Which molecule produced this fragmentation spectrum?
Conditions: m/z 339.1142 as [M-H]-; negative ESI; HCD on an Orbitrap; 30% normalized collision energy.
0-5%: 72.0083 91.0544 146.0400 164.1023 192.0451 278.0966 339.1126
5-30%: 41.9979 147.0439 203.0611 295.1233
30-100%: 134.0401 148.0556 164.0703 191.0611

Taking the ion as [M-H]-, the neutral mass is 339.1142 + 1.0073 = 340.1215 Da.
formula_candidates=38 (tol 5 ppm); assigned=C19H17FN2O3; error=-2.5 ppm; rdbe=12
Annotated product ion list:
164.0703 C9H10NO2-, loss of C10H6FNO
148.0556 C9H7FN-, loss of C10H9NO3
147.0439 C9H7O2-, loss of C10H9FN2O
134.0401 C8H5FN-, loss of C11H11NO3
41.9979 CNO-, loss of C18H16FNO2; cyanate
We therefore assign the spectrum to OC(=O)C(Cc1ccccc1)NC(=O)Cn1ccc2ccc(F)cc21, a compound of formula C19H17FN2O3.
